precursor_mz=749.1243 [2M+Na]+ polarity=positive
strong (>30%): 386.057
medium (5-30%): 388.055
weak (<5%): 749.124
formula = C18H15ClFNO4
instrument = Bruker timsTOF Pro 2
collision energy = 20 eV
ccs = 255.9
